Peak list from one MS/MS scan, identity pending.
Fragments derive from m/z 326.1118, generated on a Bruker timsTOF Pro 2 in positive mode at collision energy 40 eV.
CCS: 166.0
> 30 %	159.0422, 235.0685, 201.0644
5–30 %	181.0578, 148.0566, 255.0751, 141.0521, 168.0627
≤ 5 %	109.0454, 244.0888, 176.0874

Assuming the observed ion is [M+H]+, M is 326.1118 - 1.0073 = 325.1045 Da.
formula_candidates=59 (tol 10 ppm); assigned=C15H14F3N3O2; error=+2.2 ppm; rdbe=9
Consistent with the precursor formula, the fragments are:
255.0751 C12H10F3N2O+, loss of C3H5NO
201.0644 C9H8F3N2+, loss of C6H7NO2
159.0422 C8H6F3+, loss of C7H9N3O2
109.0454 C7H6F+, loss of C8H9F2N3O2
Record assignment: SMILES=n1oc(C2CN(C(C)=O)C2)nc1Cc1cccc(C(F)(F)F)c1; formula=C15H14F3N3O2
